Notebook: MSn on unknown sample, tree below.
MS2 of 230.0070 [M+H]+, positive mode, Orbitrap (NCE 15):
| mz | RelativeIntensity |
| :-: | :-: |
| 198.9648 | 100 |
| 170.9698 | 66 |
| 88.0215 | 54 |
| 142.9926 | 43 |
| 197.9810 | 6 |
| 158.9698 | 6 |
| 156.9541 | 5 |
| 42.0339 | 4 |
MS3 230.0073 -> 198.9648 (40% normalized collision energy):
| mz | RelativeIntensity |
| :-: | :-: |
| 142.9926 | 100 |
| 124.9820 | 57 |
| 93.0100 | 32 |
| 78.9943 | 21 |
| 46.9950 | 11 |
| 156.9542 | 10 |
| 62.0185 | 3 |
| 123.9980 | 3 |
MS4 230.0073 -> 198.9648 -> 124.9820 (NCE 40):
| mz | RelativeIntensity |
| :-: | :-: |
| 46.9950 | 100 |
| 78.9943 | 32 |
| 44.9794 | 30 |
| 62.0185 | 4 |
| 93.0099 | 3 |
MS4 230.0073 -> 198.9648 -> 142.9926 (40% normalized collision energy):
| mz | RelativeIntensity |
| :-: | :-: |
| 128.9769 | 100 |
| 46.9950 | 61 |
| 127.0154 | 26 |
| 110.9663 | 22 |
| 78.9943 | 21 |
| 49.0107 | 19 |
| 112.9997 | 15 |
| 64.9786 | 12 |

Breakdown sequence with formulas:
C5H13NO3PS2+ -(CH5N)-> C4H8O3PS2+ -(C2H2OS)-> C2H6O2PS+
C5H13NO3PS2+ -(CH5N)-> C4H8O3PS2+ -(C2S)-> C2H8O3PS+
formula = C5H12NO3PS2
name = dimethoate
smiles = CNC(=O)CSP(=S)(OC)OC
